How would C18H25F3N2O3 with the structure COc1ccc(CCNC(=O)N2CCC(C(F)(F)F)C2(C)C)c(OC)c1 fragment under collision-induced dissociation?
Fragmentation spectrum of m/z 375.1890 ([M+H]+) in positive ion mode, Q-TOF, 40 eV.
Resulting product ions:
152.069 (100), 165.092 (11), 132.062 (7), 131.067 (4), 111.061 (3), 168.100 (2)
Ion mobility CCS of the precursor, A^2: 181.2
